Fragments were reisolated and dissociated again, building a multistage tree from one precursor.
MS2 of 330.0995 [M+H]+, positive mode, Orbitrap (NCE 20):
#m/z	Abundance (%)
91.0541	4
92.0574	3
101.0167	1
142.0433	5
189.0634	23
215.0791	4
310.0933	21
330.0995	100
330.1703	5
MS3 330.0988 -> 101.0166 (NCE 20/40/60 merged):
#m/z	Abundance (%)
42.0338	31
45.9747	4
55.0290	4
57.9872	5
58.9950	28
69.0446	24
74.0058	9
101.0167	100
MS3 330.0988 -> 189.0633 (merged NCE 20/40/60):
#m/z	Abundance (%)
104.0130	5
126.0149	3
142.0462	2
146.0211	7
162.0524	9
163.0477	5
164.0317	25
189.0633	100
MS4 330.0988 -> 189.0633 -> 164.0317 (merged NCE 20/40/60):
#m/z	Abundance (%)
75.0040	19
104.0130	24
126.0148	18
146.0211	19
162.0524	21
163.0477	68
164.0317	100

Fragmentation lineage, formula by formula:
C13H15F3N5S+ -(C10H10F3N3)-> C3H5N2S+
C13H15F3N5S+ -(C5H7N3S)-> C8H8F3N2+
1. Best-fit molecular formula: C13H14F3N5S
2. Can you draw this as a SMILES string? Cc1nsc(N2CCN(c3ccc(C(F)(F)F)cn3)CC2)n1
